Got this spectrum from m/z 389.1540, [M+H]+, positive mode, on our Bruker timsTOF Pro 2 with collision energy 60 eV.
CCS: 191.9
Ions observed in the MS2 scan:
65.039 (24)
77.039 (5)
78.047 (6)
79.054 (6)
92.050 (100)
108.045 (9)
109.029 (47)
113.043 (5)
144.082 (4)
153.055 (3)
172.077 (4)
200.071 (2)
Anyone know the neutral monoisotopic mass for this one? 388.1457. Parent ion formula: C20H25N2O4S+. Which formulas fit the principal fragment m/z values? 109.029 C6H5O2+, 108.045 C6H6NO+, 92.050 C6H6N+, 79.054 C6H7+, 65.039 C5H5+. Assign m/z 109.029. C6H5O2+. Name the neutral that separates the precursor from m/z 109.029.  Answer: C14H20N2O2S. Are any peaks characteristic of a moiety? 77.039 = phenyl. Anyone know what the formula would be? C20H24N2O4S. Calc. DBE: 10. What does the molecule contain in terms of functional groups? amide; benzene ring; morpholine; furan. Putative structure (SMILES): Cc1cocc1C(=O)N1CCOC2(CCS(=O)(=Nc3ccccc3)CC2)C1.
